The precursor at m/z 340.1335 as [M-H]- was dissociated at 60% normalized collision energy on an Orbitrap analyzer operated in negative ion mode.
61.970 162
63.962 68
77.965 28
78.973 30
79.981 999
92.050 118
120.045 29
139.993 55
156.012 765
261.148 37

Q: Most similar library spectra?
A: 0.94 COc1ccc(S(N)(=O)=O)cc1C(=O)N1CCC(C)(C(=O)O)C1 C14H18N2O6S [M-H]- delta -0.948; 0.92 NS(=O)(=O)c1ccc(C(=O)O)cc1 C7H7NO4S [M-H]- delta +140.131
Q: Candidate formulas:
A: C18H20ClN5 (+0.2 ppm), C15H23N3O4S (-0.4 ppm), C14H25ClFNO5 (+0.7 ppm), C17H24ClNO4 (+4.1 ppm); 26 CHNOPSFCl formulas within 5 ppm
Q: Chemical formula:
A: C15H23N3O4S
Q: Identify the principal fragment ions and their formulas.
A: 156.012 C6H6NO2S-; 92.050 C6H6N-; 79.981 H2NO2S-; 78.973 HNO2S-; 63.962 O2S-; 61.970 NOS-
Q: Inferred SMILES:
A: CCN1CCCC1CNC(=O)c1cc(S(N)(=O)=O)ccc1OC
Q: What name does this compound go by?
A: Levosulpiride
